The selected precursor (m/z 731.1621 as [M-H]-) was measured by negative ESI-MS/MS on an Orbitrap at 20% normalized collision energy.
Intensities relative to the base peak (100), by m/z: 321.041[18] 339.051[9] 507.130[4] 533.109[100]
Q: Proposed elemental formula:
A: C37H32O16
Q: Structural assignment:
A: COC(=O)C(Cc1ccc(O)c(O)c1)OC(=O)C1c2c(C=CC(=O)OC(Cc3ccc(O)c(O)c3)C(=O)O)ccc(O)c2OC1c1ccc(O)c(O)c1
Q: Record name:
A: 9''-Methyl salvianolate B
